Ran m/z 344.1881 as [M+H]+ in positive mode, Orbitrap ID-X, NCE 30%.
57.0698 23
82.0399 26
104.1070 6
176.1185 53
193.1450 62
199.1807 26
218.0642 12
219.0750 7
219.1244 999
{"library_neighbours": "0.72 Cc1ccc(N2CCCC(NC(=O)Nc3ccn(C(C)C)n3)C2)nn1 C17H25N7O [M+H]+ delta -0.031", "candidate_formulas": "C18H22FN5O (0.0 ppm), C17H29NO4S (-2.6 ppm), C21H21N5 (+3.3 ppm), C15H23F2N5O2 (-3.4 ppm); 19 CHNOPSFCl formulas within 5 ppm", "formula": "C18H22FN5O", "precursor_ion": "C18H23FN5O+", "fragments": "219.1244 C11H15N4O+; 193.1450 C10H17N4+; 176.1185 C10H14N3+", "diagnostic_ions": "57.0698 = butyl cation", "smiles": "Cc1ccc(N2CCCC(NC(=O)NCc3cccc(F)c3)C2)nn1"}
